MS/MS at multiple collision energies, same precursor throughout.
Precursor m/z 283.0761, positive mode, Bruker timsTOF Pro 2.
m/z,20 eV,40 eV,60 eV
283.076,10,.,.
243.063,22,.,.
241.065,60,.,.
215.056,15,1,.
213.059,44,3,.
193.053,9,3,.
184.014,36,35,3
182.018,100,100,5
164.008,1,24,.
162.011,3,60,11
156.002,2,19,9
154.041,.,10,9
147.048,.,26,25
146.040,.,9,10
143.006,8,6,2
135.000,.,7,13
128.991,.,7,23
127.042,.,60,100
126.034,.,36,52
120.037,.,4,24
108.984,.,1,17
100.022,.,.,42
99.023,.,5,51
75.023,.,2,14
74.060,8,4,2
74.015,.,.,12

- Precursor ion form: [M+H]+
- Assigned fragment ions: 241.065 C10H11ClFN4+, 128.991 C6H3ClF+, 108.984 C6H2Cl+, 75.023 C6H3+
- Composition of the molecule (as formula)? C12H12ClFN4O
- Structure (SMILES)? CC(=O)N(C)Cc1cn(-c2ccc(Cl)cc2F)nn1
